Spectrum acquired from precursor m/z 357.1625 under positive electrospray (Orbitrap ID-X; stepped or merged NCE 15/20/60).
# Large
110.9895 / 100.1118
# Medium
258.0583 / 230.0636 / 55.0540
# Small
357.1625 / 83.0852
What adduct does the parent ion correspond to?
[M+H]+
Key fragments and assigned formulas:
258.0583 C14H12NO2S+; 230.0636 C13H12NOS+; 110.9895 C5H3OS+; 100.1118 C6H14N+; 55.0540 C4H7+
Formula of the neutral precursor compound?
C20H24N2O2S
What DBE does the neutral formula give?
10
Output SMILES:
CC(C)C1CN(C(=O)C(Cc2ccccc2)NC(=O)c2cccs2)C1
